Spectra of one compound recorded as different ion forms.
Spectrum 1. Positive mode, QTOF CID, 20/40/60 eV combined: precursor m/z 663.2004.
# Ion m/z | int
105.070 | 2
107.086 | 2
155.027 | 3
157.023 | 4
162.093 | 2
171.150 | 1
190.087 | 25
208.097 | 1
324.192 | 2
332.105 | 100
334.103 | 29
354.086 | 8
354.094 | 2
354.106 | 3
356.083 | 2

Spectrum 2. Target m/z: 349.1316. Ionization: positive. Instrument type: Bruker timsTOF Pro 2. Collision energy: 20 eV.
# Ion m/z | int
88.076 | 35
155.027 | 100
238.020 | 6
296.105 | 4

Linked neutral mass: 331.0966 from 663.2004 as [2M+H]+; 331.0978 from 349.1316 as [M+NH4]+
Question: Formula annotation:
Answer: C18H18ClNO3
Question: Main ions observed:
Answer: from the [2M+H]+ precursor, 332.105 C18H19ClNO3+, 190.087 C11H12NO2+, 155.027 C8H8ClO+
Question: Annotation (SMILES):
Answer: COc1cccc(CN2C(=O)C3C4C=CC(CC4)C3C2=O)c1Cl
